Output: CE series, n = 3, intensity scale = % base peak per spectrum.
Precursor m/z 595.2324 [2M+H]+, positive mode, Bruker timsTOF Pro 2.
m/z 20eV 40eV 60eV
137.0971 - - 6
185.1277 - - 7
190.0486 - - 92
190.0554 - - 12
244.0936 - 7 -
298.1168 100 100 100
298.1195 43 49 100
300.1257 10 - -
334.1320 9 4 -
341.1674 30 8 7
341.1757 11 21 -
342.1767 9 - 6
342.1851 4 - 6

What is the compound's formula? C16H15N3O3
Assigned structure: O=C(NCc1cccnc1)c1ccc(N2CCOC2=O)cc1
